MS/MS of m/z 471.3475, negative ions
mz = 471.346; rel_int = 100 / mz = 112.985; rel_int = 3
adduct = [M-H]-
neutral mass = 472.3553
formula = C30H48O4
instrument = Orbitrap ID-X
collision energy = NCE 20
